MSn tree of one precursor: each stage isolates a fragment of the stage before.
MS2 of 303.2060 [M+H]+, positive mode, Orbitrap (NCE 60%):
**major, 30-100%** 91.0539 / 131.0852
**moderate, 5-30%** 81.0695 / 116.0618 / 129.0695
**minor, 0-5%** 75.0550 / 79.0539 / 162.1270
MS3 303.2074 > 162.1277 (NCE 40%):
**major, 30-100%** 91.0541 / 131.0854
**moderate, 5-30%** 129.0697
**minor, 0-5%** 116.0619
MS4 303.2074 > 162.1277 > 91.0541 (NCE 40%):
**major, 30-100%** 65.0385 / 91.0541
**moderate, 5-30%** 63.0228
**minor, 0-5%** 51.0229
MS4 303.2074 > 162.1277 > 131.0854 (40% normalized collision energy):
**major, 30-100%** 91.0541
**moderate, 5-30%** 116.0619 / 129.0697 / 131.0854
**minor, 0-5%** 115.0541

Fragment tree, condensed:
C18H27N2O2+ -(C7H11NO2)-> C11H16N+ -(C4H9N)-> C7H7+
C18H27N2O2+ -(C7H11NO2)-> C11H16N+ -(CH5N)-> C10H11+
{"formula": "C18H26N2O2", "smiles": "CN(C(=O)NC1CCC(O)CC1)C1CCc2ccccc2C1"}
